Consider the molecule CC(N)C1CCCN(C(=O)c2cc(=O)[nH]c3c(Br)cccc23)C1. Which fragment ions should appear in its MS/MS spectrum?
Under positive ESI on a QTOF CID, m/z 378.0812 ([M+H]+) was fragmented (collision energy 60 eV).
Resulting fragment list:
> 30 % at m/z 115.0417 [C8H5N+],193.9603 [C8H5BrN+].
5–30 % at m/z 213.0648 [C12H9N2O2+],221.9552 [C9H5BrNO+].
≤ 5 % at m/z 184.0645 [C11H8N2O+],207.9758 [C9H7BrN+].
Ion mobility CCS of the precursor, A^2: 187.5
